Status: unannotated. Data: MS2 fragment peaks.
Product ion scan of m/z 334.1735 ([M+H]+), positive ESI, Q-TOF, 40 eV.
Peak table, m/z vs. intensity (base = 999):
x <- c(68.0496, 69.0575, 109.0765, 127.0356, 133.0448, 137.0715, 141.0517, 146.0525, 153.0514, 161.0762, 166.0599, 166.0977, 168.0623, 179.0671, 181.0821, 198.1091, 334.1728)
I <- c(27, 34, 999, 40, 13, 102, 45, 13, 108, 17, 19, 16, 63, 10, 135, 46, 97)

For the [M+H]+ case the neutral comes to 334.1735 - 1.0073 = 333.1662 Da.
Elemental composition C18H21F2N3O (+2.9 ppm, RDBE 9), picked from 33 formulas within 10 ppm.
Breaking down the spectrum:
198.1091 C11H14F2N+, loss of C7H8N2O
181.0821 C11H11F2+, loss of C7H11N3O
168.0623 C9H8F2N+, loss of C9H14N2O
153.0514 C9H7F2+, loss of C9H15N3O
141.0517 C8H7F2+, loss of C10H15N3O
137.0715 C7H9N2O+, loss of C11H13F2N
109.0765 C6H9N2+, loss of C12H13F2NO
Assign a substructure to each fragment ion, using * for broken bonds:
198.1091 *N1CCc2cc(F)c(F)cc2C1CC
181.0821 *CCc1cc(F)c(F)cc1C(*)CC
168.0623 *C1c2cc(F)c(F)cc2CCN1*
153.0514 *c1cc(F)c(F)cc1C(*)CC
The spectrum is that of 2-(3,5-dimethyl-1H-pyrazol-4-yl)-1-(1-ethyl-6,7-difluoro-1,2,3,4-tetrahydroisoquinolin-2-yl)ethan-1-one, C18H21F2N3O, SMILES CCC1c2cc(F)c(F)cc2CCN1C(=O)Cc1c(C)n[nH]c1C.
Stereo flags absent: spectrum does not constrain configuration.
